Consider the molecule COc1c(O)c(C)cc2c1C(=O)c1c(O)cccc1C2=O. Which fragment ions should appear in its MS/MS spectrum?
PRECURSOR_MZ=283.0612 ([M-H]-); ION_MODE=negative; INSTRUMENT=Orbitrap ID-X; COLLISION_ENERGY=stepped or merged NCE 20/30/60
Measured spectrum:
212.0469, int 34 [C13H8O3-] | 239.0339, int 293 [C14H7O4-] | 240.0417, int 593 [C14H8O4-]
268.0367, int 999 [C15H8O5-] | 283.0602, int 893 [C16H11O5-]
